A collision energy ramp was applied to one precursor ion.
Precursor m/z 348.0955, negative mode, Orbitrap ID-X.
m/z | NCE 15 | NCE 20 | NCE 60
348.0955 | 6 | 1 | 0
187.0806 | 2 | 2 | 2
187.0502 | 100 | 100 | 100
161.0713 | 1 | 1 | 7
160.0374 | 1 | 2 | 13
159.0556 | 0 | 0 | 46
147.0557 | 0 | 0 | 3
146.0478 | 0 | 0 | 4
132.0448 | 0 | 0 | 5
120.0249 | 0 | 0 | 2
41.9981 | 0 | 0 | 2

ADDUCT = [M-H]-
FRAGMENTS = 160.0374 C7H5F3N-; 159.0556 C9H7N2O-
FORMULA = C17H14F3N3O2
SMILES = Cc1cc(C)n(CC(=O)Nc2ccccc2C(F)(F)F)c(=O)c1C#N
